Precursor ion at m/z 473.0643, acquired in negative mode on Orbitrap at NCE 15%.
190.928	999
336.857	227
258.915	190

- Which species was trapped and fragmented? [M+Cl]-
- Monoisotopic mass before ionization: 438.0947
- Elemental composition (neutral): C24H17ClF2N2O2
